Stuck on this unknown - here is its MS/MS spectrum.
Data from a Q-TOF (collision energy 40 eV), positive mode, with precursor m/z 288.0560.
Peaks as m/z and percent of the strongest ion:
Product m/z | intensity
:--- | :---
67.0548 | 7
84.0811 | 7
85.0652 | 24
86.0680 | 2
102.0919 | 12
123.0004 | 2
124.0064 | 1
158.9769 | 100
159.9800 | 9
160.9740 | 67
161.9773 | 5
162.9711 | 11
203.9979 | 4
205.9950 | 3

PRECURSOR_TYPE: [M+H]+. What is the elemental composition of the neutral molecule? C13H15Cl2NO2. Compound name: 2-(2,4-dichlorophenyl)-N-[(oxolan-2-yl)methyl]acetamide. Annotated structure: C1COC(CNC(=O)Cc2ccc(Cl)cc2Cl)C1.
